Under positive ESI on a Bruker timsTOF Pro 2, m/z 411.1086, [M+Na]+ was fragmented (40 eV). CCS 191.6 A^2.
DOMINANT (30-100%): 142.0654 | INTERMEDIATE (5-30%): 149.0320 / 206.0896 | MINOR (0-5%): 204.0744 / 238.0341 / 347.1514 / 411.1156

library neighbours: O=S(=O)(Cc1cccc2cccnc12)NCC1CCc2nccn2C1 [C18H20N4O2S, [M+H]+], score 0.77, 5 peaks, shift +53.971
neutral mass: 388.1205
candidate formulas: C11H14F6N8O (-0.3 ppm), C18H20N4O4S (-3.0 ppm), C18H25FO4S2 (+4.0 ppm), C14H21F4N2O4P (+4.8 ppm), C24H21O3P (-8.9 ppm); 154 CHNOPSFCl formulas within 10 ppm
formula: C18H20N4O4S
precursor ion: C18H20N4NaO4S+
smiles: CCc1nnc(C2CN(S(=O)(=O)Cc3cccc4cccnc34)CCO2)o1
